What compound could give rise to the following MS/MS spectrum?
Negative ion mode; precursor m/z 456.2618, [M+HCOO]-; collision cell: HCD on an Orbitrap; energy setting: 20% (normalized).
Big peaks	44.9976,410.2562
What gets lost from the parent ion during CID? CH2O2 (formic acid from the adduct) to 410.2562
Elemental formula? C23H33N5O2
Report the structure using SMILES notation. CCCNc1cc(N2CCC(CCC(=O)Nc3ccc(OCC)cc3)CC2)ncn1
